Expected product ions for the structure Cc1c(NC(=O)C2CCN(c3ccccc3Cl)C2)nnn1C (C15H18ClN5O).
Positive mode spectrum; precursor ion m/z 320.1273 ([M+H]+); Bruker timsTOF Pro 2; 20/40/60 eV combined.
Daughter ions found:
>30%: 113.0827 [C4H9N4+] 138.0113 [C7H5ClN+] 180.0584 [C10H11ClN+] 193.1094 208.0532 [C11H11ClNO+] 302.1173 [C15H17ClN5+] 320.1287 [C15H19ClN5O+]
5-30%: 140.0271 [C7H7ClN+]
